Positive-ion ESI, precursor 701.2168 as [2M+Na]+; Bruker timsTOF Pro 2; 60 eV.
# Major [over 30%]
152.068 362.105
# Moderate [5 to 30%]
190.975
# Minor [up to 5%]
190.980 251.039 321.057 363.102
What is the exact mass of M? 339.1140
Write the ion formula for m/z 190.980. C9H3O3S+
Which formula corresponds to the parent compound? C16H21NO5S
rdbe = 7
Give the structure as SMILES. CC(C)S(=O)(=O)c1ccccc1C(=O)N1CCC(C)(C(=O)O)C1
